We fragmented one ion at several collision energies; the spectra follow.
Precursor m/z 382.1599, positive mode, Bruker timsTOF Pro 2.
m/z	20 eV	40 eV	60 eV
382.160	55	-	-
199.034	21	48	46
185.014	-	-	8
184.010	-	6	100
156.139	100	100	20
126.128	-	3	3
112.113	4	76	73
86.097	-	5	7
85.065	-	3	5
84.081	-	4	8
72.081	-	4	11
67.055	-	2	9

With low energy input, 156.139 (C9H18NO+) is the prominent product ion; with high energy input, 184.010 (C7H5FN2OS+) is.
- Adduct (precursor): [M+H]+
- Note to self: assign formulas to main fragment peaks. 199.034 C8H8FN2OS+; 184.010 C7H5FN2OS+; 156.139 C9H18NO+; 112.113 C7H14N+; 72.081 C4H10N+
- What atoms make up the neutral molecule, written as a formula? C18H24FN3O3S
- SMILES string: COc1cc(F)cc2sc(NC(=O)C(NC3CCOCC3)C(C)C)nc12
